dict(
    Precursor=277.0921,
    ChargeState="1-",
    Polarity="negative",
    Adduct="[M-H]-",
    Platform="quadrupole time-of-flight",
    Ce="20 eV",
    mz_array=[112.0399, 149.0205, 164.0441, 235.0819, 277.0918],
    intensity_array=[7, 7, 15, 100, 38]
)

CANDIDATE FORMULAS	C10H13F3N4O2 (+1.1 ppm), C15H16ClFN2 (+2.8 ppm), C9H17F3O6 (+5.9 ppm), C10H16F2N4OS (-6.9 ppm), C16H11FN4 (+9.4 ppm); 25 CHNOPSFCl formulas within 10 ppm
FORMULA	C10H13F3N4O2
FRAGMENTS	235.0819 C8H10F3N4O-; 164.0441 C5H5F3N3-; 112.0399 C5H6NO2-
NEUTRAL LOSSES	C2H2O (ketene) to 235.0819
GROUPS	amide; pyrazole; trifluoromethyl
SMILES	CC(=O)NC(C)C(=O)Nc1cc(C(F)(F)F)n(C)n1
